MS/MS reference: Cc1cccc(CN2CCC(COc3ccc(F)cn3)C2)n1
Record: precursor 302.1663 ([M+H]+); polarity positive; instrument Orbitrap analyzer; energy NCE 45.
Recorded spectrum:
strong (>30%): 189.138 135.091 124.075 107.073 96.081
medium (5-30%): 302.167 187.123 160.112 158.096 148.112 147.091 146.096 120.081 108.081 106.065 94.065 83.073 82.065 68.049
